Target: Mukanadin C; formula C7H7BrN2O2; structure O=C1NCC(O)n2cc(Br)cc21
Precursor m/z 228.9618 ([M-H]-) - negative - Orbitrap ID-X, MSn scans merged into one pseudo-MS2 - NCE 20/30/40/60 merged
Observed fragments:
intense (30-100%): 228.9612 [C7H6BrN2O2-]	210.9510 [C7H4BrN2O-]	200.9667 [C6H6BrN2O-]	143.9455 [C4H3BrN-]	78.9187 [Br-]. moderate (5-30%): 198.9511 [C6H4BrN2O-]	168.9405 [C5H2BrN2-]	84.0088 [C3H2NO2-]	41.9983 [CNO-].
